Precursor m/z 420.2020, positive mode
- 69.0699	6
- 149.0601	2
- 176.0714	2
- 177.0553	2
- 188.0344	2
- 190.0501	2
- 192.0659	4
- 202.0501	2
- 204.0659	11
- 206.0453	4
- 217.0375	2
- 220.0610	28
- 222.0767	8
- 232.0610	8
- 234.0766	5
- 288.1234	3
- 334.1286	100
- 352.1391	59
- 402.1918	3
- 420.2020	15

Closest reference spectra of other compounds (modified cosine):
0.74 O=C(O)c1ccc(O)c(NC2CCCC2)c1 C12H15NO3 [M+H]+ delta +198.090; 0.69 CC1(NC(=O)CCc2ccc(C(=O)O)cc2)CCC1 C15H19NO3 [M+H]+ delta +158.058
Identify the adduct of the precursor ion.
[M+H]+
Exact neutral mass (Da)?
419.1944
Empirical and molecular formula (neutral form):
C22H29NO7
Top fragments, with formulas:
352.1391 C17H22NO7+, 334.1286 C17H20NO6+, 232.0610 C12H10NO4+, 220.0610 C11H10NO4+, 204.0659 C11H10NO3+
What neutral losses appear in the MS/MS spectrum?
C5H8 (isoprene (C5H8)) to 352.1391
Hallmark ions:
69.0699 = prenyl cation
What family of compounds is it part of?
Organic acids and derivatives > Carboxylic acids and derivatives > Amino acids, peptides, and analogues
Which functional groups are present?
carboxylic acid; lactam; methoxy; benzene ring; prenyl
Report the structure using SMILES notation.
CCC(C)C(C(=O)O)N1Cc2c(OCC=C(C)C)c(C)c(OC)c(C(=O)O)c2C1=O
MS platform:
Orbitrap ID-X
CE:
NCE 15/20/60 merged
